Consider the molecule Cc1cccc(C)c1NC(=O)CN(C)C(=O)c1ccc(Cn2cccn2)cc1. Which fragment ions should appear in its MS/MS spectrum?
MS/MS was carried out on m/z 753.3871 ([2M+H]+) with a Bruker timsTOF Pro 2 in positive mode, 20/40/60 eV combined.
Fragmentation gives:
DOMINANT (above 30% of base peak):
185.0714, 256.1091
INTERMEDIATE (5-30%):
228.1163, 377.1959
CCS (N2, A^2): 272.2
